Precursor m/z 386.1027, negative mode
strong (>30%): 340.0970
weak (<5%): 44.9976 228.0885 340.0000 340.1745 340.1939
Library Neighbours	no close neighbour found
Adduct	[M+HCOO]-
Formula	C17H16ClN5O
Precursor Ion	C18H17ClN5O3-
Smiles	O=C(NCCNc1cc(-n2cccc2)ncn1)c1ccccc1Cl
Instrument	Orbitrap ID-X
Collision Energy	NCE 15
